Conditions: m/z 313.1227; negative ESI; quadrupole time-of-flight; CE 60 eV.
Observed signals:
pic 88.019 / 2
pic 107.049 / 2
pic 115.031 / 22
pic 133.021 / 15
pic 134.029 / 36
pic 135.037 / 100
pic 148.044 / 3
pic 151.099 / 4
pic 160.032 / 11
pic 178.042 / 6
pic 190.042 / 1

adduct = [M-H]-
formula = C15H15FN6O
smiles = O=C(c1cc(F)cc2[nH]cnc12)N1CCCCC1c1nc[nH]n1
